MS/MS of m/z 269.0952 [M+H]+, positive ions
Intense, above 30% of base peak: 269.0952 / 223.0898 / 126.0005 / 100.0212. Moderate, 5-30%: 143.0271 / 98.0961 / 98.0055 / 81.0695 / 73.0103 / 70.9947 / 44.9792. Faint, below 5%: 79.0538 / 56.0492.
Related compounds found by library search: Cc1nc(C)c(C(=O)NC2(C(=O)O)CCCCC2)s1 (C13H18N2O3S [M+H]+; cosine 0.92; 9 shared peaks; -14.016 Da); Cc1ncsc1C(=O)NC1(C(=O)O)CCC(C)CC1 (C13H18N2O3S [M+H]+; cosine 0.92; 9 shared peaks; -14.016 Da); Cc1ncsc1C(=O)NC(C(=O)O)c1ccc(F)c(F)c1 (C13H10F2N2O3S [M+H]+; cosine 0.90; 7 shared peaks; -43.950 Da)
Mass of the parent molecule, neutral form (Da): 268.0882
Possible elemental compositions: C12H16N2O3S (-0.9 ppm), C10H10F2N6O (-1.8 ppm), C20H12O (-3.3 ppm); 13 CHNOPSFCl formulas within 5 ppm
Identify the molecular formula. C12H16N2O3S
Formula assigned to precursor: C12H17N2O3S+
Major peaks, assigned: 223.0898 C11H15N2OS+; 143.0271 C5H7N2OS+; 126.0005 C5H4NOS+; 100.0212 C4H6NS+; 98.0961 C6H12N+; 98.0055 C4H4NS+; 81.0695 C6H9+
List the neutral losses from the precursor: CH2O2 (formic acid (or H2O + CO)) to 223.0898
Please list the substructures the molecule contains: carboxylic acid; amide; thiazole
Deduced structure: Cc1ncsc1C(=O)NC1(C(=O)O)CCCCC1
MS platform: Orbitrap ID-X
Collision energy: stepped or merged NCE 20/30/60
